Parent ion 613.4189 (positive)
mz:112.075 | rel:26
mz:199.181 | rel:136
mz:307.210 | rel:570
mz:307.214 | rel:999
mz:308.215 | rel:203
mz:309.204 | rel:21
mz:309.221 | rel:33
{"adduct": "[2M+H]+", "formula": "C16H26N4O2", "smiles": "Cc1nc(C(=O)N2CCC(C(=O)NC(C)C(C)C)CC2)c[nH]1", "name": "1-(2-methyl-1H-imidazole-4-carbonyl)-N-(3-methylbutan-2-yl)piperidine-4-carboxamide", "instrument": "Bruker timsTOF Pro 2", "collision_energy": "40 eV", "ccs": "253.2"}
